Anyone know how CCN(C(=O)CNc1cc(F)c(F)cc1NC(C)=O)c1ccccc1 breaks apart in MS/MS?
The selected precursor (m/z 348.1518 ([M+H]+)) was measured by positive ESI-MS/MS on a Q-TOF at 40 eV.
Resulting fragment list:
91.054 = 24 [C7H7+]; 106.065 = 30 [C7H8N+]; 120.081 = 6 [C8H10N+]; 122.096 = 6 [C8H12N+]; 130.047 = 15 [C6H6F2N+]; 134.060 = 14 [C8H8NO+]; 134.097 = 61; 157.058 = 100 [C7H7F2N2+]; 162.092 = 24; 181.057 = 19 [C9H7F2N2+]; 209.052 = 7 [C10H7F2N2O+]; 330.142 = 18 [C18H18F2N3O+]
CCS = 179.8
